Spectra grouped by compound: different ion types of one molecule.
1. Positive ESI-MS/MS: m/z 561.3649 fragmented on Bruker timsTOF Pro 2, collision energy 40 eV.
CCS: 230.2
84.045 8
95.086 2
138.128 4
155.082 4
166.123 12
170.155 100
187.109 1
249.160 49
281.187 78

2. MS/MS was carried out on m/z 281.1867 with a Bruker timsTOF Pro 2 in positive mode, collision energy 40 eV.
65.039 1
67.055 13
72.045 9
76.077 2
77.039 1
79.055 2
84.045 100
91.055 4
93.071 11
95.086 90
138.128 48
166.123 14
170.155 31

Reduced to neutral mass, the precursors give 280.1788 from 561.3649 as [2M+H]+; 280.1794 from 281.1867 as [M+H]+.
FORMULA	C15H24N2O3
FRAGMENTS	from the [M+H]+ precursor, 170.155 C10H20NO+; 166.123 C10H16NO+; 138.128 C9H16N+; 95.086 C7H11+; 84.045 C4H6NO+
SMILES	COCCN(CC1CC=CCC1)C(=O)C1CCC(=O)N1
